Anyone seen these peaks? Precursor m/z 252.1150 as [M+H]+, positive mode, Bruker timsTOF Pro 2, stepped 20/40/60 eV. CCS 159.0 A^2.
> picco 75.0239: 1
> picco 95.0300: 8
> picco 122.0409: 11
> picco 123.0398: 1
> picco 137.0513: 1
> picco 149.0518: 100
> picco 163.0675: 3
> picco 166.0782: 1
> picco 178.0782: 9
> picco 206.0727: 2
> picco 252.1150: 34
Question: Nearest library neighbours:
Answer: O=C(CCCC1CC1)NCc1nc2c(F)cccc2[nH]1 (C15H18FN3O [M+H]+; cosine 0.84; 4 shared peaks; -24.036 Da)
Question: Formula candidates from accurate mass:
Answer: C14H18ClNO (+0.1 ppm), C12H14FN3O2 (+2.9 ppm), C10H19FNO3P (-3.7 ppm), C12H17N3OS (-6.0 ppm); 10 CHNOPSFCl formulas within 10 ppm
Question: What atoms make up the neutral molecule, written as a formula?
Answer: C12H14FN3O2
Question: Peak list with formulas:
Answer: 178.0782 C9H9FN3+; 149.0518 C8H6FN2+
Question: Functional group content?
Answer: amide; benzene ring; imidazole; aryl fluoride
Question: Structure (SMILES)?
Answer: CCOCC(=O)NCc1nc2cc(F)ccc2[nH]1
